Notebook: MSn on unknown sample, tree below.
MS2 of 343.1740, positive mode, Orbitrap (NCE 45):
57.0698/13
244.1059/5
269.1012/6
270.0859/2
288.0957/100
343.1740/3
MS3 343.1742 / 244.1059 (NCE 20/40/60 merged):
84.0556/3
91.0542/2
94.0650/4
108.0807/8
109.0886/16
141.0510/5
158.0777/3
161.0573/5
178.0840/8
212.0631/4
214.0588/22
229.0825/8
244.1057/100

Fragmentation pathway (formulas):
C16H22F3N4O+, minus C5H9NO gives C11H13F3N3+
Q: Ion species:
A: [M+H]+
Q: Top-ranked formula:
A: C16H21F3N4O
Q: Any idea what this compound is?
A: 5-tert-butyl-N-(2-methylpropyl)-7-(trifluoromethyl)pyrazolo[1,5-a]pyrimidine-2-carboxamide
Q: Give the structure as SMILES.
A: CC(C)CNC(=O)c1cc2nc(C(C)(C)C)cc(C(F)(F)F)n2n1
